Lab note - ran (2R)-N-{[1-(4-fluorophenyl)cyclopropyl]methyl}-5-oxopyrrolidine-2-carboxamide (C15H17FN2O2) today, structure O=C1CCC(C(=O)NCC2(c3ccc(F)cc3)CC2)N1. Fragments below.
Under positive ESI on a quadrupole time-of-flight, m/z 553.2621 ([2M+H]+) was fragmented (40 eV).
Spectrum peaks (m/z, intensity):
productMz:84.0446, relInt:24, label:C4H6NO+
productMz:109.0447, relInt:2, label:C7H6F+
productMz:121.0451, relInt:5, label:C8H6F+
productMz:129.0662, relInt:39, label:C5H9N2O2+
productMz:149.0764, relInt:40, label:C10H10F+
productMz:166.1032, relInt:100, label:C10H13FN+
productMz:249.1399, relInt:2, label:C14H18FN2O+
CCS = 226.9
